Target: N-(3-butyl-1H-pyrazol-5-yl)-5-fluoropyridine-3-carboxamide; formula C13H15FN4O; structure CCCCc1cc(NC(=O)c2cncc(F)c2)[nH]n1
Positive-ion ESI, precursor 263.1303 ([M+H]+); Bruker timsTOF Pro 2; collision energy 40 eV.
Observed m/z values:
minor (below 5%): m/z 80.037 [C4H4N2+],98.040 [C5H5FN+]
moderate (5-30%): m/z 76.019 [C5H2N+],124.020 [C6H3FNO+],189.057 [C9H6FN4+]
major (above 30% of base peak): m/z 96.025 [C5H3FN+],202.066,245.120 [C13H14FN4+]
